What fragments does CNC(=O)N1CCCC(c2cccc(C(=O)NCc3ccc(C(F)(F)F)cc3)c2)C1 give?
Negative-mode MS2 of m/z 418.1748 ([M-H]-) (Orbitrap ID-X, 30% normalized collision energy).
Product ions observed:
```text
[73.040 0.11] C2H5N2O-
[361.152 0.46] C20H20F3N2O-
[387.132 1.00] C21H18F3N2O2-
[418.174 0.32] C22H23F3N3O2-
```
